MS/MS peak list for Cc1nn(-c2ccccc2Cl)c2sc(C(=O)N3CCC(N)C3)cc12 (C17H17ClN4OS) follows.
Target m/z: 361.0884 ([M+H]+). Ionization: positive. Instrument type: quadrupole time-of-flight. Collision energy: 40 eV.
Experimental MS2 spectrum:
HIGH, above 30% of base peak: 162.0114, 275.0048. MID, 5-30%: 205.9834, 211.0333, 212.0410, 240.0357, 247.0106. LOW, below 5%: 203.0376.
Ion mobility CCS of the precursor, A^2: 187.6
